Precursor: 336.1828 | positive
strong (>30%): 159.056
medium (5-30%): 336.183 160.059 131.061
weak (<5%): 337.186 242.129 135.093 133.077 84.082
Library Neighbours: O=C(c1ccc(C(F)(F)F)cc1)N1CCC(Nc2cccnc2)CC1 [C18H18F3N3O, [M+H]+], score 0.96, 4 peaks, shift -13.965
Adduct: [M+H]+
Candidate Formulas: C13H26ClF4N3 (+1.1 ppm), C17H26N3O2P (-2.2 ppm), C19H21N5O (+2.7 ppm); 26 CHNOPSFCl formulas within 10 ppm
Formula: C19H21N5O
Precursor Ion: C19H22N5O+
Fragments: 159.056 C9H7N2O+; 131.061 C8H7N2+; 84.082 C5H10N+
Groups: amide, benzene ring, pyridine, imidazole
Smiles: Cn1cnc2cc(C(=O)N3CCCN(c4ccncc4)CC3)ccc21
Name: 1-methyl-5-[4-(pyridin-4-yl)-1,4-diazepane-1-carbonyl]-1H-1,3-benzodiazole
Instrument: Bruker timsTOF Pro 2
Collision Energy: 40 eV
Ccs: 177.2
